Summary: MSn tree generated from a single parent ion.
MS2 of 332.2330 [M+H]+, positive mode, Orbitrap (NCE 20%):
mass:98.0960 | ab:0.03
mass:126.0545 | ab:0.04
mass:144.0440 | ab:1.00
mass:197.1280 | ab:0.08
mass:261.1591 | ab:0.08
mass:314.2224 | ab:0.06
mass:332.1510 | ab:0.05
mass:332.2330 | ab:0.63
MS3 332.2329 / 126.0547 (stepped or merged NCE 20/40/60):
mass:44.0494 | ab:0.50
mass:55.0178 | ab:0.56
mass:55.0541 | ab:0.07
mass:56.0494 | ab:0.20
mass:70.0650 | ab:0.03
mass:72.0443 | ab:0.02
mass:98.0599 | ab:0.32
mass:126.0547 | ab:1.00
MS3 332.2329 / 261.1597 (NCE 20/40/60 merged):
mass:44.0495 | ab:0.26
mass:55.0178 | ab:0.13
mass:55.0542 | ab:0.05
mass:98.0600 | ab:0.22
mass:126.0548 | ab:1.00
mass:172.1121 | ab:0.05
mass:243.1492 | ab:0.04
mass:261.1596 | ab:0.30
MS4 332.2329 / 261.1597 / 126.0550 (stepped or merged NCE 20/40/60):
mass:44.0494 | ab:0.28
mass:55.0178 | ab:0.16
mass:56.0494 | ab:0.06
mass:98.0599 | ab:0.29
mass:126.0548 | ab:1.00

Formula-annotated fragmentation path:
C19H30N3O2+, minus C13H22N2 gives C6H8NO2+
C19H30N3O2+, minus C4H9N gives C15H21N2O2+, minus C9H13N gives C6H8NO2+
1. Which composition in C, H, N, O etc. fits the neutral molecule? C19H29N3O2
2. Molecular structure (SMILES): CC(C)c1ccc(NC(=O)CCC(=O)NCCN2CCCC2)cc1
